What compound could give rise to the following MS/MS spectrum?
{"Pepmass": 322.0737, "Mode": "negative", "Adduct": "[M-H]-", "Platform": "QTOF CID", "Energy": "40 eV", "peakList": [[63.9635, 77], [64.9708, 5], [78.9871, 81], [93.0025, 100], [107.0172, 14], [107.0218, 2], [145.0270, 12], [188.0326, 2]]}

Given [M-H]-, one obtains M = 322.0737 + 1.0073 = 323.0810 Da.
Candidates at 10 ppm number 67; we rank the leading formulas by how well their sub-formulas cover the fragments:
C13H16F3NO3S +2.1 ppm, 100%
C9H18N5O4PS -2.3 ppm, 100%
C10H18ClN5O3S -2.8 ppm, 100%
C11H13N7O3S +2.8 ppm, 100%
C7H17F3N5O2PS +5.3 ppm, 100%
Equally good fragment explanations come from C13H16F3NO3S and C11H13N7O3S. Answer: C13H16F3NO3S, with +2.1 ppm error and RDBE 5.
Annotated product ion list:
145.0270 C7H4F3-, loss of C6H11NO3S
107.0172 C3H7O2S-, loss of C10H8F3NO
93.0025 C2H5O2S-, loss of C11H10F3NO
78.9871 CH3O2S-, loss of C12H12F3NO
64.9708 HO2S-, loss of C13H14F3NO
63.9635 O2S-, loss of C13H15F3NO
Proposed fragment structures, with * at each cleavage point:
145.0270 *c1ccc(C(F)(F)F)cc1
107.0172 *CS(=O)(=O)CC
93.0025 *S(=O)(=O)CC
The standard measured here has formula C13H16F3NO3S and structure CCS(=O)(=O)CC(C)NC(=O)c1ccc(C(F)(F)F)cc1.
